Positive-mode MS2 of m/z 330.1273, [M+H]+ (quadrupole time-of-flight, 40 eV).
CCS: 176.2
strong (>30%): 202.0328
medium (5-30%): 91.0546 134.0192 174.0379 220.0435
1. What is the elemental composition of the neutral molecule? C17H19N3O2S
2. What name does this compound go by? (3S,4S)-1-(2-benzyl-1,3-thiazole-4-carbonyl)-4-methylpyrrolidine-3-carboxamide
3. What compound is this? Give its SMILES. CC1CN(C(=O)c2csc(Cc3ccccc3)n2)CC1C(N)=O
